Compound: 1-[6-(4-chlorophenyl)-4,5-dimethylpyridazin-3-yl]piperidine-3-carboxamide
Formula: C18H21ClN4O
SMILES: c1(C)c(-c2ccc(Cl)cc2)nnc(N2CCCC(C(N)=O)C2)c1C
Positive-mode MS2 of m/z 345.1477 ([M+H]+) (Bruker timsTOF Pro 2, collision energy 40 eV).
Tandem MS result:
Tall (> 30 %): [328.1217 [C18H19ClN3O+],300.1264 [C17H19ClN3+],235.0638,94.0653 [C6H8N+]]
Medium (5–30 %): [310.1111 [C18H17ClN3+],272.0920,270.0793 [C15H13ClN3+],260.0946 [C14H15ClN3+],246.0795 [C13H13ClN3+],234.0796 [C12H13ClN3+],67.0542 [C5H7+]]
Short (≤ 5 %): [112.0761 [C6H10NO+]]
